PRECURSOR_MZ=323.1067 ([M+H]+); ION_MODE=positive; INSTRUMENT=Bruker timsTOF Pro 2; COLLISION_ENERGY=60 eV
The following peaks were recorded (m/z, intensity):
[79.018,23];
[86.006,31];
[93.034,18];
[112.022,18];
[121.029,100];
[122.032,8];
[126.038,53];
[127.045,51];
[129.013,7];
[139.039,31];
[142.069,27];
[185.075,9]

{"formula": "C15H18N2O4S", "smiles": "N(Cc1cc(C(=O)O)c(C)o1)C(=O)c1scnc1C(C)(C)C"}
